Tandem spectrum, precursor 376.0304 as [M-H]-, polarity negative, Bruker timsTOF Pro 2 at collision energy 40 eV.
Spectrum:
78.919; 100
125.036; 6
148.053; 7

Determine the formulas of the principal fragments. 148.053 C7H6N3O-, 125.036 C5H5N2O2-, 78.919 Br-
What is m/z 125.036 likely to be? C5H5N2O2-
Interpret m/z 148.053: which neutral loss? C9H9BrO2
Motif-indicating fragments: 78.919 = bromide
Formula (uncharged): C16H16BrN3O3
Tentative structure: Cn1nc(C(=O)O)cc1C(=O)NC1(c2ccccc2Br)CCC1
Name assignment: 5-{[1-(2-bromophenyl)cyclobutyl]carbamoyl}-1-methyl-1H-pyrazole-3-carboxylic acid
